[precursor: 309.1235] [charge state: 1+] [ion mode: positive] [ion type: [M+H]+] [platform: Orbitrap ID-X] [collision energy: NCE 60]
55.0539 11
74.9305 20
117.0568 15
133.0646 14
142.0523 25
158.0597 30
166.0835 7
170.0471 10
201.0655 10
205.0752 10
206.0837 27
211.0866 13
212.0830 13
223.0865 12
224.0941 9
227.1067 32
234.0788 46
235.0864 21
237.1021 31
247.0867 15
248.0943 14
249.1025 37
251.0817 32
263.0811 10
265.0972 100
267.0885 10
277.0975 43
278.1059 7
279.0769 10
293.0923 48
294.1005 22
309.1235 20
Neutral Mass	308.1161
Precursor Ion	C18H17N2O3+
Fragments	293.0923 C17H13N2O3+, 265.0972 C16H13N2O2+, 234.0788 C15H10N2O+
Formula	C18H16N2O3
Rdbe	12
Smiles	COc1ccc(-c2cncnc2-c2ccc(OC)cc2O)cc1
